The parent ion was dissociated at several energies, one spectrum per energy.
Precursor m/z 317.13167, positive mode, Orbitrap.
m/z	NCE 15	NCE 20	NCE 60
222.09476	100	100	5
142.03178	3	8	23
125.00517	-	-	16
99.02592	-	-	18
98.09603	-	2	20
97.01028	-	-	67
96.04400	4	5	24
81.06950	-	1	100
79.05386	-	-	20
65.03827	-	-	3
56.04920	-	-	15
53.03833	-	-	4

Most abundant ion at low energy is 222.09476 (C12H16NOS+); at high energy it is 81.06950 (C6H9+).
Adduct	[M+H]+
Fragments	222.09476 C12H16NOS+, 142.03178 C6H8NOS+, 125.00517 C6H5OS+, 99.02592 C5H7S+, 98.09603 C6H12N+, 97.01028 C5H5S+, 96.04400 C5H6NO+, 81.06950 C6H9+
Formula	C17H20N2O2S
Smiles	O=C(Cc1cccs1)NC1CCC(Oc2ccccn2)CC1
